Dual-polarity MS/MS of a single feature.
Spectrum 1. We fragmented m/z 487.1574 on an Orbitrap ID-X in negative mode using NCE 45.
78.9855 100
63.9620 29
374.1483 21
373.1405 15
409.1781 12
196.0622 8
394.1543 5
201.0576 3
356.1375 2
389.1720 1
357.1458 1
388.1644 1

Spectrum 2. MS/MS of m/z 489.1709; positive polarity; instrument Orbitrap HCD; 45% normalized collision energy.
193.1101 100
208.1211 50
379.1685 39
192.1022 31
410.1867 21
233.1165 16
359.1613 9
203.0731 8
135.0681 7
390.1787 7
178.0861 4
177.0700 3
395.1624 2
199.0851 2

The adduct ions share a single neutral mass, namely 488.1647 from 487.1574 as [M-H]-, 488.1636 from 489.1709 as [M+H]+.
formula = C22H25FN6O4S
fragments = from the [M+H]+ precursor, 410.1867 C21H23FN6O2+, 379.1685 C20H20FN6O+, 359.1613 C20H19N6O+, 203.0731 C10H8FN4+, 192.1022 C11H14NO2+
smiles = COc1cc(N2CCOCC2)ccc1Nc1ncc(F)c(Nc2ccccc2NS(C)(=O)=O)n1
